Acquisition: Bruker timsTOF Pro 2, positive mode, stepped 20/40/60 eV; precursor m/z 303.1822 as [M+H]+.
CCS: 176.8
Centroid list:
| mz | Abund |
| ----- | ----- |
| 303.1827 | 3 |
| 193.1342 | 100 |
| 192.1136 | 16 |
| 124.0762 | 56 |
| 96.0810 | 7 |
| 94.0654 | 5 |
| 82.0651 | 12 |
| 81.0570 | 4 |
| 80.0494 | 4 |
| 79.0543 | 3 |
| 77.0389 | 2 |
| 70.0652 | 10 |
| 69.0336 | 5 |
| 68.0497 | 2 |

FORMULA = C16H22N4O2
SMILES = CC(C)c1cnc(CN2CCCC2c2noc(C3CC3)n2)o1
